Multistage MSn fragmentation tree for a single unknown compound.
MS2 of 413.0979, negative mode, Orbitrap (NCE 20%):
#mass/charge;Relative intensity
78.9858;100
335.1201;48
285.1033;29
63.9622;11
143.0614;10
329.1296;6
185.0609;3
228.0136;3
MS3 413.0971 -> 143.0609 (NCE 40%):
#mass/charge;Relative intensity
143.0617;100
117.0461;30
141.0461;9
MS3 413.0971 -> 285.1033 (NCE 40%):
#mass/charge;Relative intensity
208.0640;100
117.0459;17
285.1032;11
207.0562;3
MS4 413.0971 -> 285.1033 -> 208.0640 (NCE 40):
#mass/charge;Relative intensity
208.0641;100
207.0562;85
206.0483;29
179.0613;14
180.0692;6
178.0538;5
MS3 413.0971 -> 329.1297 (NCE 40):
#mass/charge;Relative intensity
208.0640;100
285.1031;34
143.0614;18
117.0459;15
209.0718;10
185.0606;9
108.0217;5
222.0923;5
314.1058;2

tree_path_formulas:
C21H18FN2O4S- -(C2H5FO3S)-> C19H13N2O-
{"adduct": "[M-H]-", "formula": "C21H19FN2O4S", "smiles": "CS(=O)(=O)N(CC(=O)Nc1ccc(Oc2ccccc2)cc1)c1ccccc1F"}
